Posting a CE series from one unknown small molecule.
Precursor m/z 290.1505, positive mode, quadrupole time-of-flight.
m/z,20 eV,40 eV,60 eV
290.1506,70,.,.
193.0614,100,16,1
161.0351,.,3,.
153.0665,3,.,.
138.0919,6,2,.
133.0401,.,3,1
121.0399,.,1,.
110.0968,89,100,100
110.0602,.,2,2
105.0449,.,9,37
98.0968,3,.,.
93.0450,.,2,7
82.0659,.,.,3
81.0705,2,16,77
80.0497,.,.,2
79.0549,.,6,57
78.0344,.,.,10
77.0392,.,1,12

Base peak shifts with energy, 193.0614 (C9H9N2O3+) first, then 110.0968 (C7H12N+) at the top of the ramp.
Q: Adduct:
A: [M+H]+
Q: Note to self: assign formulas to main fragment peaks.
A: 193.0614 C9H9N2O3+, 110.0968 C7H12N+, 105.0449 C6H5N2+, 81.0705 C6H9+, 79.0549 C6H7+, 77.0392 C6H5+
Q: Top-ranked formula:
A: C15H19N3O3
Q: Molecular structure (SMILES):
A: COC(=O)c1cccc(NC(=O)CN2CC3CCC3C2)n1
